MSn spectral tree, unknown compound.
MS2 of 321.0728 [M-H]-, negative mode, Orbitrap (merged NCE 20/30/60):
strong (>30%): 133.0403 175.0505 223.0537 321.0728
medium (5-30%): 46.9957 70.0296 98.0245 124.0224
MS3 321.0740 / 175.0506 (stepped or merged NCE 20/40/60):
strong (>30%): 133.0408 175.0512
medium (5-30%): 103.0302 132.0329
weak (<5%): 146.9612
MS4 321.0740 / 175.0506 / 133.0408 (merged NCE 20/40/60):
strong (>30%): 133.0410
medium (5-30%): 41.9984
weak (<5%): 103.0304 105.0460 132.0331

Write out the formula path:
C15H17N2O2S2-, minus C6H10S2 gives C9H7N2O2-, minus C2H2O gives C7H5N2O-
Question: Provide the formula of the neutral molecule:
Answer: C15H18N2O2S2
Question: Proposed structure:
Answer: CSc1ncccc1C(=O)NCC(C)(O)Cc1ccsc1
